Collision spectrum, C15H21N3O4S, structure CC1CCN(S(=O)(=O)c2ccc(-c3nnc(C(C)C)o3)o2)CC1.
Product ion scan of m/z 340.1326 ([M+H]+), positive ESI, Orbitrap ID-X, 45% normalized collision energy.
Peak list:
Peak m/z | 44.0494 | 55.0541 | 56.0494 | 70.0650 | 84.0806 | 94.0285 | 95.0126 | 98.0962 | 99.1040 | 123.0438 | 136.1119 | 146.0634 | 164.1070 | 165.0659 | 175.0324 | 179.0816 | 191.1180 | 201.0640 | 241.0280 | 340.1326
RA | 6 | 6 | 14 | 5 | 20 | 20 | 5 | 100 | 23 | 5 | 5 | 6 | 7 | 6 | 4 | 39 | 4 | 4 | 5 | 23
